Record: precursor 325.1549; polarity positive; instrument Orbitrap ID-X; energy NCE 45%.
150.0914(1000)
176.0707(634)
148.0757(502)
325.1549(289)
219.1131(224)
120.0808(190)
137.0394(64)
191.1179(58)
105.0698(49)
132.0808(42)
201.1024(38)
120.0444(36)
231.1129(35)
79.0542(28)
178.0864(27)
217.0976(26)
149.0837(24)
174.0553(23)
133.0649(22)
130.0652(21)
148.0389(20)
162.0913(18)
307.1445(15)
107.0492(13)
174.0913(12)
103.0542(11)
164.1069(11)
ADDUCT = [M+H]+
FORMULA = C19H20N2O3
SMILES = O=C(c1cc(=O)[nH]c2c1CCCC2)N1CCOc2ccccc2C1
